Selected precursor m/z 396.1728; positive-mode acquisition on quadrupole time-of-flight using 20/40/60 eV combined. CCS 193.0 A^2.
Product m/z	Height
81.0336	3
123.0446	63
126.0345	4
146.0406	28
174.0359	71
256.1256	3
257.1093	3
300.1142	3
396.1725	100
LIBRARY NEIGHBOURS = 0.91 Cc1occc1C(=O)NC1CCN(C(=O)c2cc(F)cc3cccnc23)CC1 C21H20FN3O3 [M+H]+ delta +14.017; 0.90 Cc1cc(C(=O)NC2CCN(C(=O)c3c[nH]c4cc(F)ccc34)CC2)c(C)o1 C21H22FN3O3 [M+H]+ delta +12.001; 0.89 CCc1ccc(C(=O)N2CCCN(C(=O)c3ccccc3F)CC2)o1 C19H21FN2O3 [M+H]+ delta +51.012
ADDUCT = [M+H]+
FORMULA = C22H22FN3O3
FRAGMENTS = 300.1142 C16H15FN3O2+, 257.1093 C15H14FN2O+, 174.0359 C10H5FNO+, 146.0406 C9H5FN+, 123.0446 C7H7O2+
SMILES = Cc1cc(C(=O)NC2CCN(C(=O)c3cc(F)cc4cccnc34)CC2)c(C)o1
